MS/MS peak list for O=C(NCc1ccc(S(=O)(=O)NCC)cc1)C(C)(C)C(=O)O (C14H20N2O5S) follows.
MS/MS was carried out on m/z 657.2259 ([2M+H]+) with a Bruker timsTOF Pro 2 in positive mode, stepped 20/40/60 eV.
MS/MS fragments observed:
low abundance (0-5%): 283.1099 [C13H19N2O3S+],118.0700. less abundant (5-30%): 198.0565. abundant (30-100%): 329.1166 [C14H21N2O5S+].
